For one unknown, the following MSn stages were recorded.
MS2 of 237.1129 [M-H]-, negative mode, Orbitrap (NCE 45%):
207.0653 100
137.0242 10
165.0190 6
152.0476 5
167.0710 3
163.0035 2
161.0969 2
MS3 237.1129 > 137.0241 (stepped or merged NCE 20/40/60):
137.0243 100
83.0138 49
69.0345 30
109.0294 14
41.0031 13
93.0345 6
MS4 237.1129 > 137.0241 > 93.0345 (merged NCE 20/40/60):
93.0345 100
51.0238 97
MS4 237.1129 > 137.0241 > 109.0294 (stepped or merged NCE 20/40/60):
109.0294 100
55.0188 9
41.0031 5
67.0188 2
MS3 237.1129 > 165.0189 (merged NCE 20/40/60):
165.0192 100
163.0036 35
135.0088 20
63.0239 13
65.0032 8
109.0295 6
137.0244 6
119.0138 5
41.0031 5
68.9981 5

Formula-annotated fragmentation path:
C13H17O4- -(C6H12O)-> C7H5O3- -(CO2)-> C6H5O-
C13H17O4- -(C6H12O)-> C7H5O3- -(CO)-> C6H5O2-
C13H17O4- -(C5H12)-> C8H5O4-
1. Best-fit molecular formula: C13H18O4
2. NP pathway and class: Polyketides; Phloroglucinols; Acyl phloroglucinols
3. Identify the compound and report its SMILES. CCCC(=O)c1c(OC)cc(O)c(CC)c1O
4. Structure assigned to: Deoxyphomalone
